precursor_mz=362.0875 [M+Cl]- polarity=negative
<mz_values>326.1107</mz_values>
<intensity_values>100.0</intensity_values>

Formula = C18H15F2N3O
Fragments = 326.1107 C18H14F2N3O-
Neutral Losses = ClH (hydrogen chloride) to 326.1107
Groups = amide, benzene ring, imidazole, aryl fluoride
Smiles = Cc1ccc(F)cc1C(=O)NCc1ccc(-n2ccnc2)c(F)c1
Instrument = Orbitrap ID-X
Collision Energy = 20% (normalized)
